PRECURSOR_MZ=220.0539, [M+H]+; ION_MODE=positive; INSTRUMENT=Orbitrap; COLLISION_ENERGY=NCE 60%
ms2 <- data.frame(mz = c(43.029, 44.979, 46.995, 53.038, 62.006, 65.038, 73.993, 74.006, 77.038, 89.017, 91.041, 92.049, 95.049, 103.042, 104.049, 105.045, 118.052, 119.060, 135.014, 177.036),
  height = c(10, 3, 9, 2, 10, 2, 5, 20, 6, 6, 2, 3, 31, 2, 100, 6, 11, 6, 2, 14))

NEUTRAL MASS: 219.0466
FORMULA: C10H9N3OS
RDBE: 8
GROUPS: thioether; benzene ring
SMILES: CSc1nc(=O)c(-c2ccccc2)n[nH]1
